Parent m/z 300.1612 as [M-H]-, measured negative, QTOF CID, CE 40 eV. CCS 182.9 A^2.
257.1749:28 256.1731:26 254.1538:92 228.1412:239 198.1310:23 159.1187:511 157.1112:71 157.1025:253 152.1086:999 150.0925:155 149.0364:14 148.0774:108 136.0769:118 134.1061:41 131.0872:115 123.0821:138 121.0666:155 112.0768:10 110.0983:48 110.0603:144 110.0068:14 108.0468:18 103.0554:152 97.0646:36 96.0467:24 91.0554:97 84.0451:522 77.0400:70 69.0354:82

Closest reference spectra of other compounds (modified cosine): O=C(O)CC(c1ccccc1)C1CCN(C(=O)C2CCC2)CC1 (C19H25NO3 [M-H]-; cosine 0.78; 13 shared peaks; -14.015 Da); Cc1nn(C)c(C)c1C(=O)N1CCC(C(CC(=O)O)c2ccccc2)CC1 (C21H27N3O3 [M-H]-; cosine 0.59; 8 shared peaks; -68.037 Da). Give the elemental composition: C18H23NO3. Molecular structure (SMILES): O=C(O)CC(c1ccccc1)C1CCN(C(=O)C2CC2)CC1.
